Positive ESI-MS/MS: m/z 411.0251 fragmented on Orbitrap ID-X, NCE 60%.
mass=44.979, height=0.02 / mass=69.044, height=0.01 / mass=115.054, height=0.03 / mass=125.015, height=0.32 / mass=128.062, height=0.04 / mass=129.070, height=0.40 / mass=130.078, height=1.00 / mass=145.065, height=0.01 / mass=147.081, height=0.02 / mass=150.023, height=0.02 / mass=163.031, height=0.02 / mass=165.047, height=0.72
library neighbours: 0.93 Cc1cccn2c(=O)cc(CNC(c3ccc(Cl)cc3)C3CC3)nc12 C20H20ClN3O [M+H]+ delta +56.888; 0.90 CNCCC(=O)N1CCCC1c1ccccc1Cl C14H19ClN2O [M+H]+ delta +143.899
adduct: [M+H]+
formula: C19H17Cl3N2S
fragments: 165.047 C10H10Cl+; 130.078 C10H10+; 129.070 C10H9+; 128.062 C10H8+; 125.015 C7H6Cl+
diagnostic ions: 125.015 = chlorobenzyl
class: Benzene and substituted derivatives / Phenylbutylamines
smiles: Clc1ccc(CCC(Cn2ccnc2)Sc2c(Cl)cccc2Cl)cc1
name: Butoconazole
